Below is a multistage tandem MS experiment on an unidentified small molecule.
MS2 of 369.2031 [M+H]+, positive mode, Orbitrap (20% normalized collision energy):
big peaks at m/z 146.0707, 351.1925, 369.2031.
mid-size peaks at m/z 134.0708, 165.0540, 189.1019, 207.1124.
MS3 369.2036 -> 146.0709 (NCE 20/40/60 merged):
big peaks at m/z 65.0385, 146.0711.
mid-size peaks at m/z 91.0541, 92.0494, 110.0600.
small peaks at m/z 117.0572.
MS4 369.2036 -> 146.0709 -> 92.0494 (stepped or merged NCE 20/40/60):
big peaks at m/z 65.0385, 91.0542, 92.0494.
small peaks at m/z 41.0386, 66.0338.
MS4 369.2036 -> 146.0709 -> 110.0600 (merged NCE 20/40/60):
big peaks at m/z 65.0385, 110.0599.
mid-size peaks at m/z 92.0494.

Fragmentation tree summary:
C19H25N6O2+ -(C11H17N3O2)-> C8H8N3+ -(C2H2N2)-> C6H6N+
{"formula": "C19H24N6O2", "smiles": "CCn1nc2c(c1C(=O)NCc1nnc3ccc(C)cn13)CC(C)OC2C"}
